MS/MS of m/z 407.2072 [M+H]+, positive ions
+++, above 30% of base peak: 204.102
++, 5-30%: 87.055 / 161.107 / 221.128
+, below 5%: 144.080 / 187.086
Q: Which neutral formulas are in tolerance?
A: C20H30ClF3N2O (+0.1 ppm), C13H32F2N6O2S2 (+0.7 ppm), C23H26N4O3 (-1.4 ppm), C17H31ClF4N2O2 (-2.7 ppm), C16H26N10OS (-3.1 ppm); 50 CHNOPSFCl formulas within 5 ppm
Q: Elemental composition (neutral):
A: C23H26N4O3
Q: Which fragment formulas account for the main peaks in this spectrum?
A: 221.128 C12H17N2O2+, 204.102 C12H14NO2+, 161.107 C10H13N2+
Q: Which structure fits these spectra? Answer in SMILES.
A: CCOc1ccc(N2CC(NC(=O)NCCn3ccc4ccccc43)CC2=O)cc1
Q: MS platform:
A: Orbitrap ID-X
Q: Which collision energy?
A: 30% (normalized)
